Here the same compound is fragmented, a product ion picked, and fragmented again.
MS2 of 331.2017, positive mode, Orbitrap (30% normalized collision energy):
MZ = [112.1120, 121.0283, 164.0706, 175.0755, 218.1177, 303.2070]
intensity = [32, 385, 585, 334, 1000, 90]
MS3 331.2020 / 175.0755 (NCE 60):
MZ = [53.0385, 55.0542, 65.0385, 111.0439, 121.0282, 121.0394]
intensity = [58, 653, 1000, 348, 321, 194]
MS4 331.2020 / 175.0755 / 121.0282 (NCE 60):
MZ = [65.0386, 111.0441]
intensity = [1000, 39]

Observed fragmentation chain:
C19H27N2O3+, minus C8H16N2O gives C11H11O2+, minus C4H6 gives C7H5O2+
Selected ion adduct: [M+H]+
Elemental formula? C19H26N2O3
Molecular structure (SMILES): CC(C)CC1C(=O)NCCN1C(=O)c1ccc(OCC2CC2)cc1
